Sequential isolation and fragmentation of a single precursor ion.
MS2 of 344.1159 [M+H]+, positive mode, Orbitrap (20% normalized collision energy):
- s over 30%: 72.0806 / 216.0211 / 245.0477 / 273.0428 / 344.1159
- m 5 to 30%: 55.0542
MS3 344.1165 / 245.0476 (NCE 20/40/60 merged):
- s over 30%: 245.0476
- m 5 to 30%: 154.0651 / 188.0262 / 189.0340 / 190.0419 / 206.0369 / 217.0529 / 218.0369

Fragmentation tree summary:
C18H19ClN3O2+, minus C5H9NO gives C13H10ClN2O+
FORMULA: C18H18ClN3O2
SMILES: O=C(CNC(=O)c1cncc(-c2ccc(Cl)cc2)c1)NCC1CC1
NAME: 2-{[5-(4-chlorophenyl)pyridin-3-yl]formamido}-N-(cyclopropylmethyl)acetamide
